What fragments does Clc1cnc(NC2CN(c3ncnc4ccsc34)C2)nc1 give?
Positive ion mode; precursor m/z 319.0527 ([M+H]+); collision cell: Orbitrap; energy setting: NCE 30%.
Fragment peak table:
{"productMz": [190.0432, 168.0321, 319.0523, 166.0432, 154.0164, 164.0275, 152.0274, 302.0262, 178.0433, 180.9842, 165.0354], "i": [100.0, 58.9, 38.2, 24.8, 16.3, 9.6, 9.2, 5.5, 4.1, 3.6, 2.9], "annotation": ["C9H8N3S+", "C7H7ClN3+", "C13H12ClN6S+", "C7H8N3S+", "C6H5ClN3+", "C7H6N3S+", "C6H6N3S+", "C13H9ClN5S+", "C8H8N3S+", "", "C7H7N3S+"]}
